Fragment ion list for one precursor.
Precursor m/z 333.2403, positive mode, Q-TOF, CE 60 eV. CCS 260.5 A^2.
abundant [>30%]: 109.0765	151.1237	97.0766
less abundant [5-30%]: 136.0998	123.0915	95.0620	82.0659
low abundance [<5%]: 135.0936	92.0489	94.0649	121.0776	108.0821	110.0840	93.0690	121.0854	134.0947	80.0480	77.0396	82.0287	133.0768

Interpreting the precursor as [M+H]+ gives M = 333.2403 - 1.0073, i.e. 332.2330 Da.
Mass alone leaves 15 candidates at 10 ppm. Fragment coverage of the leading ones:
C17H28N6O +1.7 ppm, 98%
C14H29FN6O2 -1.7 ppm, 97%
C15H33N4O2P -3.3 ppm, 96%
C14H32N6OS -8.4 ppm, 93%
C17H33FN2OS +9.8 ppm, 96%
Parsimony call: C17H28N6O (+1.7 ppm, RDBE 7) beats C14H29FN6O2, which covers the fragments equally but needs more heteroatom kinds.
Subformula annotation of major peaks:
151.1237 C9H15N2+, loss of C8H14N4O
136.0998 C8H12N2+, loss of C9H17N4O
123.0915 C7H11N2+, loss of C10H18N4O
97.0766 C5H9N2+, loss of C12H20N4O
95.0620 C5H7N2+, loss of C12H22N4O
Annotation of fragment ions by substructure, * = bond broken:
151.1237 *Cc1cn(C)nc1C(C)(C)C
136.0998 *c1cn(C)nc1C(C)(C)C
97.0766 *Cc1cn(C)nc1*
95.0620 *Cc1cn(C)nc1*
This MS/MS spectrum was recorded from COC1CC(c2nncn2C)N(Cc2cn(C)nc2C(C)(C)C)C1, which has the formula C17H28N6O.
